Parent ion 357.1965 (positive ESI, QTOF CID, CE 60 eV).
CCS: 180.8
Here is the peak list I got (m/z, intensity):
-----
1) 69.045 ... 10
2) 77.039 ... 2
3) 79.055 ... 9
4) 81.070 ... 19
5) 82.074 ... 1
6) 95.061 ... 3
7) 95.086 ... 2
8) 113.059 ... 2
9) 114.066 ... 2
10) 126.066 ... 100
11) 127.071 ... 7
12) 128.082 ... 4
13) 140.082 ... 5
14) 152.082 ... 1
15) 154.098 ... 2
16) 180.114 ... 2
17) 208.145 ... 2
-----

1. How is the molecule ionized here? [M+H]+
2. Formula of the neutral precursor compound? C16H28N4O3S
3. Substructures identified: sulfonamide
4. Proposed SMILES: Cn1nc(CC2CCCCC2NS(=O)(=O)CC2CCC2)n(C)c1=O
